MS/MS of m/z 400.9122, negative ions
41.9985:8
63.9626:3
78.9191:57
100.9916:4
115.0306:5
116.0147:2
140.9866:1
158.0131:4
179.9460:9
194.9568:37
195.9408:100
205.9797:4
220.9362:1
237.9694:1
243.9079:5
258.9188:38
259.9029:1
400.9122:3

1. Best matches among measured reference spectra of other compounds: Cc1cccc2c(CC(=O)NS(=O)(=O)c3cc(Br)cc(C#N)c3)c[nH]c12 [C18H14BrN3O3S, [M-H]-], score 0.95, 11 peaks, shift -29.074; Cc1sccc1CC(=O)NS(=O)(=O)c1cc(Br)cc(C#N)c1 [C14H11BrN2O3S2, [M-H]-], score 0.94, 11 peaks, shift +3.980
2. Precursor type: [M-H]-
3. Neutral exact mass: 401.9189
4. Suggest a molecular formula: C12H8BrClN4O3S
5. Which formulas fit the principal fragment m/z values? 258.9188 C7H4BrN2O2S-; 243.9079 C7H3BrNO2S-; 179.9460 C7H3BrN-; 78.9191 Br-; 41.9985 CNO-
6. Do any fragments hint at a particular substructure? 78.9191 = bromide, 41.9985 = cyanate
7. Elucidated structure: Brc1cc(C#N)cc(S(=O)(=O)NC(=O)Cn2cc(Cl)cn2)c1
8. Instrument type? Orbitrap ID-X
9. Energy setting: 45% (normalized)
